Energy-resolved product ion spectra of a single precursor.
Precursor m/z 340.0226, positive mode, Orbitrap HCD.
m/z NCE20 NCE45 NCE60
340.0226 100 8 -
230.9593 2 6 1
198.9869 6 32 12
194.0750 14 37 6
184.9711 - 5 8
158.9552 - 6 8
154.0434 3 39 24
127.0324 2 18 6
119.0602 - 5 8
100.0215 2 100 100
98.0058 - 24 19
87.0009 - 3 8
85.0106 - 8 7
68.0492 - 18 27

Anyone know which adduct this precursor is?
[M+H]+
Major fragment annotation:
198.9869 C7H8BrN2+, 194.0750 C9H12N3S+, 154.0434 C6H8N3S+, 127.0324 C5H7N2S+, 68.0492 C4H6N+
Suggest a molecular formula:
C12H14BrN5S
Connectivity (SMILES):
Brc1cnn(CC2CN(c3nc(C4CC4)ns3)C2)c1
What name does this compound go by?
5-{3-[(4-bromo-1H-pyrazol-1-yl)methyl]azetidin-1-yl}-3-cyclopropyl-1,2,4-thiadiazole
